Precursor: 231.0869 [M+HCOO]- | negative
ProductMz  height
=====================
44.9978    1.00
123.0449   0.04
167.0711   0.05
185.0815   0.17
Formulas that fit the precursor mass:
C9H14O4 (-2.8 ppm), C10H15FS (+4.6 ppm)
Assigned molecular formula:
C9H14O4
Which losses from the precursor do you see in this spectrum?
CH2O2 (formic acid from the adduct) to 185.0815
Class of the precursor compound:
Furanones
Natural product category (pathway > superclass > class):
Polyketides; Linear polyketides
Identify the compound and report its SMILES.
CC(O)CC1=CC(C(C)O)OC1=O
Documented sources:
Aspergillus flocculosus
MS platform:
Orbitrap ID-X
Energy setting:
NCE 15%
